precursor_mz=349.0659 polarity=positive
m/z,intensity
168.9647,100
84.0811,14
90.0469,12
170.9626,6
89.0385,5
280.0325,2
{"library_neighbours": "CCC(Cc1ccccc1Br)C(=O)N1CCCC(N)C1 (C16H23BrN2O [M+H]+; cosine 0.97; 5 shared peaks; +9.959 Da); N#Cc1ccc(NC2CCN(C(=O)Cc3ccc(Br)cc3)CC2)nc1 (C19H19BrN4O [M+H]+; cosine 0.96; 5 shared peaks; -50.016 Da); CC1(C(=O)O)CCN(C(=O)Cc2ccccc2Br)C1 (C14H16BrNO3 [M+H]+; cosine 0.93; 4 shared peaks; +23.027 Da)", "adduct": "[M+H]+", "formula": "C15H17BrN4O", "fragments": "168.9647 C7H6Br+, 90.0469 C7H6+, 84.0811 C5H10N+", "groups": "amide; benzene ring; pyrrolidine; aryl bromide", "smiles": "O=C(Cc1ccccc1Br)N1CCCC1Cn1ccnn1", "instrument": "Bruker timsTOF Pro 2", "collision_energy": "60 eV", "ccs": "240.8"}
